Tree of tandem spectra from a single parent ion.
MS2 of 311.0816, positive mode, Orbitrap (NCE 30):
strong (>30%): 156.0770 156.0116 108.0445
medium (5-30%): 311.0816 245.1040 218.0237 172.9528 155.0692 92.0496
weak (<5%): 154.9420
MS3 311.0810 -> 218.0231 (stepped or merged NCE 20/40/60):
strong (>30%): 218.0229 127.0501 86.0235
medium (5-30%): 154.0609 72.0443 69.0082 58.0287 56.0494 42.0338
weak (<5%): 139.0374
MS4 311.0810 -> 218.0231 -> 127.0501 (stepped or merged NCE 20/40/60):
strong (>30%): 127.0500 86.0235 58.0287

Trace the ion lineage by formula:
C12H15N4O4S+ -(C6H7N)-> C6H8N3O4S+ -(CHNO2S)-> C5H7N2O2+
1. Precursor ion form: [M+H]+
2. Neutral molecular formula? C12H14N4O4S
3. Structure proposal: COc1cc(NS(=O)(=O)c2ccc(N)cc2)nc(OC)n1
4. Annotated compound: sulfadimethoxine
